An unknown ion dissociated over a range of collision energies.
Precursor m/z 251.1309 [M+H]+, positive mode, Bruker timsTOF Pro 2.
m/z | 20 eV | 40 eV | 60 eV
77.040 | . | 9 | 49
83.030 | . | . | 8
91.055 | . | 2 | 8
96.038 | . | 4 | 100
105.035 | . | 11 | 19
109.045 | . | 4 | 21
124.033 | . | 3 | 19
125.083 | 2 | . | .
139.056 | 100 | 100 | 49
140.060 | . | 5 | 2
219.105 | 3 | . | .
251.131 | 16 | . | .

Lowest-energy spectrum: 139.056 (C8H8FO+) on top. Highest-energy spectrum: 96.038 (C6H5F+) on top.
Write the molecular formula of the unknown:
C12H15FN4O
Write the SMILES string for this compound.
COc1ccc(CNc2nc(C)nn2C)cc1F
